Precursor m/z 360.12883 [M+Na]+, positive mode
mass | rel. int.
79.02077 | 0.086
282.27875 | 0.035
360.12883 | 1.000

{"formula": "C17H18F3N3O", "instrument": "Orbitrap ID-X", "collision_energy": "merged NCE 20/30/60"}
